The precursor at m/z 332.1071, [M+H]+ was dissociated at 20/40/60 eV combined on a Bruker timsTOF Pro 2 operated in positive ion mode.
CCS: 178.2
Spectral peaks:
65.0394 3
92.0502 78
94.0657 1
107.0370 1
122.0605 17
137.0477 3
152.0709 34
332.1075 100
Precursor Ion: C16H18N3O3S+
Formula: C16H17N3O3S
Rdbe: 10
Smiles: CCc1cc2c(=O)n(Cc3nccc(OC)c3OC)cnc2s1
Name: 3-[(3,4-dimethoxypyridin-2-yl)methyl]-6-ethyl-3H,4H-thieno[2,3-d]pyrimidin-4-one
